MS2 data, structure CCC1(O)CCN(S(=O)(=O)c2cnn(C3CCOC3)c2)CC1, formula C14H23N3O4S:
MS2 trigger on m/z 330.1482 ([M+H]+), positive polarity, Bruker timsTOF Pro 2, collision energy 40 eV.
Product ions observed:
- s (over 30%): 130.992 [C3H3N2O2S+] 201.034 [C7H9N2O3S+]
- m (5 to 30%): 82.066 [C5H8N+] 96.082 [C6H10N+]
- w (up to 5%): 71.051 [C4H7O+] 110.097 [C7H12N+] 112.113 [C7H14N+] 128.107 [C7H14NO+]
